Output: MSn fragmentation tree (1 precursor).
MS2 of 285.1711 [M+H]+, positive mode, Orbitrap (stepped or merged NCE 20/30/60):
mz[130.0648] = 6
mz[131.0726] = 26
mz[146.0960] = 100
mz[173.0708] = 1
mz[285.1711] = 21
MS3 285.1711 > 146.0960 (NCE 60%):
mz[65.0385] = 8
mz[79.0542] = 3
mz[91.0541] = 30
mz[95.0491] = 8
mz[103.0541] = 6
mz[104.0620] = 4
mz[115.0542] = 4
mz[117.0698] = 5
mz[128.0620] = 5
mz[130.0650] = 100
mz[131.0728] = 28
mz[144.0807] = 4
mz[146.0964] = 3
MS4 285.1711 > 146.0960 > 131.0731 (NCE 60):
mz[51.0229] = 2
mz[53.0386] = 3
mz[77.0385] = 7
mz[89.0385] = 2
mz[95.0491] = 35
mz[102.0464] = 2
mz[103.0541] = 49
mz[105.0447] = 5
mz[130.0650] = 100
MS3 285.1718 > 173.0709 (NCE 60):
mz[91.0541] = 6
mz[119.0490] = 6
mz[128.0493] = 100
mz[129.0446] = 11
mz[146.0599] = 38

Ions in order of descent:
C16H21N4O+ -(C6H9N3O)-> C10H12N+ -(CH3)-> C9H9N+
Give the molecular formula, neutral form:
C16H20N4O
Record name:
6-methyl-1-({5H,6H,8H,9H-[1,2,4]triazolo[4,3-d][1,4]oxazepin-3-yl}methyl)-2,3-dihydro-1H-indole
What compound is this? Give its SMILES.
Cc1ccc2c(c1)N(Cc1nnc3n1CCOCC3)CC2
